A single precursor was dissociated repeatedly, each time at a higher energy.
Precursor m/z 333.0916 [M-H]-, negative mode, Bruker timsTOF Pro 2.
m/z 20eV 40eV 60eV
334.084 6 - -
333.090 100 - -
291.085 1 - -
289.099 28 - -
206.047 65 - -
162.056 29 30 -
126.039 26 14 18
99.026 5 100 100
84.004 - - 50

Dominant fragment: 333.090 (C16H17N2O4S-) at low energy, 99.026 (C8H3-) at high energy.
FRAGMENTS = 289.099 C15H17N2O2S-; 206.047 C10H8NO4-; 162.056 C9H8NO2-; 126.039 C6H8NS-; 99.026 C8H3-
FORMULA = C16H18N2O4S
NAME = 3-(methoxymethyl)-5-[4-(propan-2-yl)-1,3-thiazole-5-amido]benzoic acid
SMILES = COCc1cc(NC(=O)c2scnc2C(C)C)cc(C(=O)O)c1
